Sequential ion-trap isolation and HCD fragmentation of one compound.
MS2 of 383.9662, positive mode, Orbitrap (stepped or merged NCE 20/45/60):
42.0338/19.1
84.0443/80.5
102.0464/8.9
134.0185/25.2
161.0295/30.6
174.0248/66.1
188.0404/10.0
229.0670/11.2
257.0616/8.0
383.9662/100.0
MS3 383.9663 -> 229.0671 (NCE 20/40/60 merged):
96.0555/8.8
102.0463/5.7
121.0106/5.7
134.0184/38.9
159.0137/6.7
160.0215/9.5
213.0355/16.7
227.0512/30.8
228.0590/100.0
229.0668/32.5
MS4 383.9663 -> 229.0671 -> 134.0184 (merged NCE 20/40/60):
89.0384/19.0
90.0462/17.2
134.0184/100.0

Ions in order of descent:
C13H11IN3OS+ -(CIO)-> C12H11N3S+
Adduct	[M+H]+
Formula	C13H10IN3OS
Smiles	CC1=NN(c2nc(-c3ccc(I)cc3)cs2)C(=O)C1
Name	2-[4-(4-Iodo-phenyl)-thiazol-2-yl]-5-methyl-2,4-dihydro-pyrazol-3-one
